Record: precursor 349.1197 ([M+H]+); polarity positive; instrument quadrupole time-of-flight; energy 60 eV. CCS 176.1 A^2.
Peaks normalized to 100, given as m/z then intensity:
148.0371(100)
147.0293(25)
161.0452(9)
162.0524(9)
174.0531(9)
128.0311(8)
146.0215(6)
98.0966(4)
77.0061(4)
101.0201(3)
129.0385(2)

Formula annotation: C15H19F3N2O2S
SMILES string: CCC1(CC)CN(C(=O)c2ccncc2C(F)(F)F)CCS1=O
